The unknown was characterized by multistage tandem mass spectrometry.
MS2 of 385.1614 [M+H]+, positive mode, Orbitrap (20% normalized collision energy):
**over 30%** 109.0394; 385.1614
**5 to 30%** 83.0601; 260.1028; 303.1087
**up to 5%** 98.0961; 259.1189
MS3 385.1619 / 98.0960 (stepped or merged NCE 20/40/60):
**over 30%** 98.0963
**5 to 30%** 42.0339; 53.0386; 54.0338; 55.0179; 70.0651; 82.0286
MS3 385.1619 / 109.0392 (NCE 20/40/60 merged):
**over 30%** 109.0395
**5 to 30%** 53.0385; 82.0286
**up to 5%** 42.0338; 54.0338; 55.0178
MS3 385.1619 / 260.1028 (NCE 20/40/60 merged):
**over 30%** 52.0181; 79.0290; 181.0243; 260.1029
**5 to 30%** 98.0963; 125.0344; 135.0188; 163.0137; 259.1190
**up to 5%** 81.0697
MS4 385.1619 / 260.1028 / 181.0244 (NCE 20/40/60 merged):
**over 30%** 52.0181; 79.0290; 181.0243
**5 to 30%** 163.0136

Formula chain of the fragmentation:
C18H21N6O4+, minus C12H9N5O4 gives C6H12N+
C18H21N6O4+, minus C13H16N4O3 gives C5H5N2O+
C18H21N6O4+, minus C5H7N3O gives C13H14N3O3+
Elemental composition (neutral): C18H20N6O4
What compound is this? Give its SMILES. Cn1cc(C(=O)NCC2CCN(C(=O)c3ncoc3-c3ccon3)CC2)cn1
